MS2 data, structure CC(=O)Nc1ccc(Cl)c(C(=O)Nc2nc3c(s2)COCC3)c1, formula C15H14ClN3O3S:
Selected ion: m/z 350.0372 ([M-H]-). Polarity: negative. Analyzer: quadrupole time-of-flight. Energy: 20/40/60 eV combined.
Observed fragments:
Peak m/z|INTENSITY|ion
150.997|447|C6H3N2OS-
241.030|570|
243.032|44|
263.060|33|
284.051|511|C14H10N3O2S-
320.025|1000|C14H11ClN3O2S-
321.019|37|
350.035|265|C15H13ClN3O3S-
CCS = 203.3
